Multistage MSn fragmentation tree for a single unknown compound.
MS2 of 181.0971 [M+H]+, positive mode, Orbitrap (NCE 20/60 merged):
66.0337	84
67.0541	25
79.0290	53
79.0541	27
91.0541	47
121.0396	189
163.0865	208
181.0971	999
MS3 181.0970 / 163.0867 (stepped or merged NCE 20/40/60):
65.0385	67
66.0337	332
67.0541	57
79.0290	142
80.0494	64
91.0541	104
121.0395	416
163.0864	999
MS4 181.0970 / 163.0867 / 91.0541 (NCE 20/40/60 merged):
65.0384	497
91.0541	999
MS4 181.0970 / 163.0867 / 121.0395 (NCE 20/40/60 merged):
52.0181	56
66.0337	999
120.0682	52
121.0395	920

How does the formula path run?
C9H13N2O2+, minus H2O gives C9H11N2O+, minus C3H6 gives C6H5N2O+
Formula: C9H12N2O2
Smiles: [nH]1nc(C(=O)O)c2c1CCC(C)C2
